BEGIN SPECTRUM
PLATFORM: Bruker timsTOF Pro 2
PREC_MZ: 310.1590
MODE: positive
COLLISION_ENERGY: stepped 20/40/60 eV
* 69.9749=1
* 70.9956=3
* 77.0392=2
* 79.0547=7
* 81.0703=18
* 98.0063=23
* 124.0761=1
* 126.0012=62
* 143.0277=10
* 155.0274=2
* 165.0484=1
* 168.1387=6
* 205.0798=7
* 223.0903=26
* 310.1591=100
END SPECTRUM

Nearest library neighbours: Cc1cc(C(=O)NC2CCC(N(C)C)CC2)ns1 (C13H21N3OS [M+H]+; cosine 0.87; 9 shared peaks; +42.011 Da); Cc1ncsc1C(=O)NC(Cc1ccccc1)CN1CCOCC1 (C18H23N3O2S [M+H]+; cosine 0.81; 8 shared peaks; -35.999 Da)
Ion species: [M+H]+
Give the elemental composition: C15H23N3O2S
What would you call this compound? N-[2,2-dimethyl-3-(morpholin-4-yl)cyclobutyl]-5-methyl-1,2-thiazole-3-carboxamide
Canonical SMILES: Cc1cc(C(=O)NC2CC(N3CCOCC3)C2(C)C)ns1
